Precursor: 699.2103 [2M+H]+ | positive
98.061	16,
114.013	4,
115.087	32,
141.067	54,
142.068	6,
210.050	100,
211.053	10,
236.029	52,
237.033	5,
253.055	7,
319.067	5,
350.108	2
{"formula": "C15H16FN5O2S", "groups": "lactam; urea; benzene ring; aryl fluoride", "smiles": "C1C(=O)N(C)CC1NC(=O)Nc1nnc(Cc2cccc(F)c2)s1", "instrument": "Bruker timsTOF Pro 2", "collision_energy": "60 eV", "ccs": "271.9"}
